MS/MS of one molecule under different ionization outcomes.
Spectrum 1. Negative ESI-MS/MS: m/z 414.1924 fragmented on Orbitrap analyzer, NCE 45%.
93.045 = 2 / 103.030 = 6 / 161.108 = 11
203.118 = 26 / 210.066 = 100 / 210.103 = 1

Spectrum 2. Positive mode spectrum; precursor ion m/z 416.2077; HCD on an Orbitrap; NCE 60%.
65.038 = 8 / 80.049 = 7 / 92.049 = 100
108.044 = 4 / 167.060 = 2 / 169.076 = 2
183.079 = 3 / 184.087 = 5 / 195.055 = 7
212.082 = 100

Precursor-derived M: 415.1997 from 414.1924 as [M-H]-; 415.2004 from 416.2077 as [M+H]+.
Based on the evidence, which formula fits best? C24H25N5O2
Write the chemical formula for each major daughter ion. from the [M-H]- precursor, 210.066 C12H8N3O-, 203.118 C12H15N2O-, 161.108 C10H13N2-, 103.030 C6H3N2-
Report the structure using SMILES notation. c1cc(CNc2ncccc2C(=O)Nc2ccc3c(c2)N(C(C)=O)CC3(C)C)ccn1
